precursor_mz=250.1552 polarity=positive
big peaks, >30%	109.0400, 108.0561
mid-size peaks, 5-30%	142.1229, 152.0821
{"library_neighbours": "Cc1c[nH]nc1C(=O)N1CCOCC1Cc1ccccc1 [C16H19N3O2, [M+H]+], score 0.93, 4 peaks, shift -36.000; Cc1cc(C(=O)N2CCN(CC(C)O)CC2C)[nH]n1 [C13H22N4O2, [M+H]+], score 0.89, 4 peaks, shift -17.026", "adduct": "[M+H]+", "candidate_formulas": "C13H19N3O2 (+0.8 ppm), C10H20FN3O3 (-3.8 ppm), C8H20ClN7 (+4.2 ppm); 5 CHNOPSFCl formulas within 10 ppm", "formula": "C13H19N3O2", "groups": "amide; morpholine; pyrazole", "smiles": "Cc1cc(C(=O)N2CCOC3CCCCC32)[nH]n1", "instrument": "Bruker timsTOF Pro 2", "collision_energy": "40 eV", "ccs": "155.9"}
